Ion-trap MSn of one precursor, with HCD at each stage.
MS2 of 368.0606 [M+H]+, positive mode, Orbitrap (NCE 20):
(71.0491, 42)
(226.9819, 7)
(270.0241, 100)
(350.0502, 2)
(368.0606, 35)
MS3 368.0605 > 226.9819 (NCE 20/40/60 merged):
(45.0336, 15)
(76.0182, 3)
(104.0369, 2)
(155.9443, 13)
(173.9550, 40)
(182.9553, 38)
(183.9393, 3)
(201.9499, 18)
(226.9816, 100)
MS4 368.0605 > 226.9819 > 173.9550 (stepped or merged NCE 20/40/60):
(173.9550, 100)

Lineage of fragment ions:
C15H19BrN3O3+ -(C7H11NO2)-> C8H8BrN2O+ -(C3H3N)-> C5H5BrNO+
formula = C15H18BrN3O3
smiles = O=C(c1ccc(Br)cn1)N1CCN(C(=O)C2CCCO2)CC1
